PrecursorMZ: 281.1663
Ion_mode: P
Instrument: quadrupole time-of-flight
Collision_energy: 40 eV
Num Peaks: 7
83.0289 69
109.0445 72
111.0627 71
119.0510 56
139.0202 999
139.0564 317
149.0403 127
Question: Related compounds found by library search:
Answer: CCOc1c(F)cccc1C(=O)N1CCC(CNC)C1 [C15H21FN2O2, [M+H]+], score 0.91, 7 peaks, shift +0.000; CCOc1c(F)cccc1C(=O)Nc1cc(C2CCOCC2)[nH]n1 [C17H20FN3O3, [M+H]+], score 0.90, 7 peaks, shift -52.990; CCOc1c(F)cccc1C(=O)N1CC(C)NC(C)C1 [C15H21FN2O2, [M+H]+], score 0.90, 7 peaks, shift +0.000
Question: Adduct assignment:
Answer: [M+H]+
Question: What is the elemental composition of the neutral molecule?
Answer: C15H21FN2O2
Question: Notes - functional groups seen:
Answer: amide, secondary amine, benzene ring, piperidine, aryl fluoride
Question: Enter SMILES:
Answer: CCOc1c(F)cccc1C(=O)N1CCC(NC)CC1
